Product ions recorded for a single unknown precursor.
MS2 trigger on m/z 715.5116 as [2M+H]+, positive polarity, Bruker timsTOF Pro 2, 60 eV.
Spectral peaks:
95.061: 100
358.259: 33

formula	C20H31N5O
smiles	Cn1cncc1CN1CCCC(Cc2nc(C3CCCCCC3)no2)C1
